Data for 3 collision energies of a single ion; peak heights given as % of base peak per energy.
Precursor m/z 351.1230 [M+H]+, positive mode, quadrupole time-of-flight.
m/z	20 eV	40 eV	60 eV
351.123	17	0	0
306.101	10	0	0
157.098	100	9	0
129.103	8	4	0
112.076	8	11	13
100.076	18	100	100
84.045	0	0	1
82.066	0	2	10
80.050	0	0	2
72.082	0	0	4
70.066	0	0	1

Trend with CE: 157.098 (C7H13N2O2+) dominant early, 100.076 (C5H10NO+) dominant late.
Q: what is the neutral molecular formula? C16H19ClN4O3. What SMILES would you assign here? c1cc(Cl)cc(-c2noc(CCN3CCOC(C)C3C(N)=O)n2)c1.
